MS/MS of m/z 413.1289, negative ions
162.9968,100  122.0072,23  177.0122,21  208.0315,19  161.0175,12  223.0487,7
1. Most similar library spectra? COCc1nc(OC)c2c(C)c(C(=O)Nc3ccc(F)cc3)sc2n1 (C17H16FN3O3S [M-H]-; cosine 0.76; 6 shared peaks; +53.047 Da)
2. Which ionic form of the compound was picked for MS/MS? [M-H]-
3. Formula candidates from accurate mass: C20H22N4O4S (0.0 ppm), C23H19ClN6 (+0.5 ppm), C22H23ClF4O (-2.8 ppm), C21H26ClF2O2P (+8.4 ppm), C19H21F3N2O5 (-9.9 ppm); 185 CHNOPSFCl formulas within 10 ppm
4. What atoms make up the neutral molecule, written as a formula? C20H22N4O4S
5. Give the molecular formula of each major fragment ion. 208.0315 C9H8N2O2S-, 177.0122 C8H5N2OS-, 161.0175 C8H5N2S-
6. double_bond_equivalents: 12
7. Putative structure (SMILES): CNC(=O)C(NC(=O)c1sc2nc(COC)nc(OC)c2c1C)c1ccccc1
8. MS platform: Bruker timsTOF Pro 2
9. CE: 60 eV
10. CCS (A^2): 214.4
